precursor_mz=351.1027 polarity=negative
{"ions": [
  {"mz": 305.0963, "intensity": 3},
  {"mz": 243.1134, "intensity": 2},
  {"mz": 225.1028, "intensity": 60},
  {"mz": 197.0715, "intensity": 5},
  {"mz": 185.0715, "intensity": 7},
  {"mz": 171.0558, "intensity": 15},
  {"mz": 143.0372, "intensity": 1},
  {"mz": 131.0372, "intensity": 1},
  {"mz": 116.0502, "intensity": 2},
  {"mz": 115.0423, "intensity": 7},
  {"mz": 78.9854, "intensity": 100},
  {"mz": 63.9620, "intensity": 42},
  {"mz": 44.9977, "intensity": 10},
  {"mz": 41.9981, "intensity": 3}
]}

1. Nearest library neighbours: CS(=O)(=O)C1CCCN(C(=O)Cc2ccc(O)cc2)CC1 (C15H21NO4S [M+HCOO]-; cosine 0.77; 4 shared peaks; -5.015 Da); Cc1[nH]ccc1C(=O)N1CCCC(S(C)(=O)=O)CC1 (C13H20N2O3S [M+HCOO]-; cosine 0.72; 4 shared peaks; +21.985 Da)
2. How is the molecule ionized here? [M+HCOO]-
3. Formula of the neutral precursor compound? C15H18N2O3S
4. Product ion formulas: 225.1028 C14H13N2O-; 197.0715 C12H9N2O-; 185.0715 C11H9N2O-; 171.0558 C10H7N2O-; 115.0423 C8H5N-; 78.9854 CH3O2S-; 63.9620 O2S-
5. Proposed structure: CS(=O)(=O)C1CCCN(C(=O)c2ccc3cc[nH]c3c2)C1
6. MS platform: Orbitrap ID-X
7. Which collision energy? NCE 60
